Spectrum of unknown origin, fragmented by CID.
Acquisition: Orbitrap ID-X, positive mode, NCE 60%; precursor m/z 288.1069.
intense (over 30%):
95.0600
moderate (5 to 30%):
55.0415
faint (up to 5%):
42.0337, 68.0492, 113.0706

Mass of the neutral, [M+H]+ basis: 288.1069 - 1.0073 = 287.0996 Da
How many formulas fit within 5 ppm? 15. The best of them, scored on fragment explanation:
C11H12F3N5O +0.8 ppm, 100%
C8H13F4N5O2 -3.2 ppm, 100%
C8H14ClN9O -4.7 ppm, 100%
Product-ion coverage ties C11H12F3N5O with C8H13F4N5O2; formula assigned as C11H12F3N5O (+0.8 ppm, RDBE 7).
Peak-by-peak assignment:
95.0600 C5H7N2+, loss of C6H6F3N3O
42.0337 C2H4N+, loss of C9H9F3N4O
Rough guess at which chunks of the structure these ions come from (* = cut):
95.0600 *Cc1ccn(C)n1
This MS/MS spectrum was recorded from Cn1ccc(CNC(=O)c2cc(C(F)(F)F)n(C)n2)n1, which has the formula C11H12F3N5O.
